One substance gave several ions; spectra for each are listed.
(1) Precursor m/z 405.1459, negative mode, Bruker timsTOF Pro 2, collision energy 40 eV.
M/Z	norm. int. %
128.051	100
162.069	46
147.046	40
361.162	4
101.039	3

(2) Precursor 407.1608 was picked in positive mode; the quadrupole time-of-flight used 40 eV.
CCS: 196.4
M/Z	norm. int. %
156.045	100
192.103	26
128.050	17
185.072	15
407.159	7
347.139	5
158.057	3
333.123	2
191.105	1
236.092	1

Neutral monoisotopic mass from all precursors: 406.1532 from 405.1459 as [M-H]-, 406.1535 from 407.1608 as [M+H]+.
1. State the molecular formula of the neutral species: C23H22N2O5
2. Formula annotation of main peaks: from the [M-H]- precursor, 162.069 C10H10O2-; 147.046 C9H7O2-; 128.051 C9H6N-
3. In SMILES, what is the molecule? COc1cc2c(cc1OC)C(CC(=O)O)N(C(=O)c1cncc3ccccc13)CC2
